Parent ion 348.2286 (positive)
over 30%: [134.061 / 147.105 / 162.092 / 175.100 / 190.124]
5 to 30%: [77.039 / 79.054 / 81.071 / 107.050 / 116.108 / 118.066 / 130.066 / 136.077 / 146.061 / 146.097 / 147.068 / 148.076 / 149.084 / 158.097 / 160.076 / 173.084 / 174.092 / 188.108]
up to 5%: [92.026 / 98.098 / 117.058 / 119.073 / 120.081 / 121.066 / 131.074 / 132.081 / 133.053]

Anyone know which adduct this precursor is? [M+H]+. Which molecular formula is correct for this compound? C19H29N3O3. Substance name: 2-(hydroxymethyl)-N-[1-(3-methoxyphenyl)piperidin-3-yl]-3-methylpyrrolidine-1-carboxamide. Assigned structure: COc1cccc(N2CCCC(NC(=O)N3CCC(C)C3CO)C2)c1. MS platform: Bruker timsTOF Pro 2. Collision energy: 60 eV. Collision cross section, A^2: 187.3.
